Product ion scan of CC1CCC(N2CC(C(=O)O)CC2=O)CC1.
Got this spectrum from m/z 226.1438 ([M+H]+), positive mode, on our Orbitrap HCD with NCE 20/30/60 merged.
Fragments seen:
mass | intensity | assignment
:-: | :-: | :-:
55.0540 | 59 | C4H7+
56.0493 | 4 | C3H6N+
84.0440 | 22 | C4H6NO+
97.1008 | 20 | C7H13+
112.0389 | 5 | C5H6NO2+
130.0495 | 100 | C5H8NO3+
130.0859 | 4 | C6H12NO2+
226.1436 | 95 | C12H20NO3+
